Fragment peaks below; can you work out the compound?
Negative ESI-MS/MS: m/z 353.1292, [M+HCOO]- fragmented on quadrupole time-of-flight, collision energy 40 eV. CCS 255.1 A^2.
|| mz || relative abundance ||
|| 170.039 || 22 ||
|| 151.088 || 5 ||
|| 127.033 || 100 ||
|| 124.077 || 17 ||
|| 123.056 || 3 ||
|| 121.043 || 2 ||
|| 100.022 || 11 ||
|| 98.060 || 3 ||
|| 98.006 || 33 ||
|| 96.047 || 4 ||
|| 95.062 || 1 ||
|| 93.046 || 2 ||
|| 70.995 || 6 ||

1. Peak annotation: 170.039 C6H8N3OS-, 127.033 C5H7N2S-, 98.006 C4H4NS-
2. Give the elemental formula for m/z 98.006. C4H4NS-
3. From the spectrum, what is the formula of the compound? C14H20N4O2S
4. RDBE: 7
5. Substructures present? urea; thiazole
6. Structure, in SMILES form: CCc1noc(CC)c1CNC(=O)NCc1scnc1C
